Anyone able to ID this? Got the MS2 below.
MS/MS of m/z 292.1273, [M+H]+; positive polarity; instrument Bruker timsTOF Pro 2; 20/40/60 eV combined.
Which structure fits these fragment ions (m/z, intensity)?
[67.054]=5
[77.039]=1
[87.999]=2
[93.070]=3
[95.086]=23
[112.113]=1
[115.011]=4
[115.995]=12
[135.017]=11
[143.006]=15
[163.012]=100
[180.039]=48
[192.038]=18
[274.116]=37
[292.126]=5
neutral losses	H2O (water) to 274.116
formula	C12H16F3N3O2
groups	amide; alcohol; imidazole; trifluoromethyl
smiles	O=C(NCC1CCCCC1O)c1nc[nH]c1C(F)(F)F
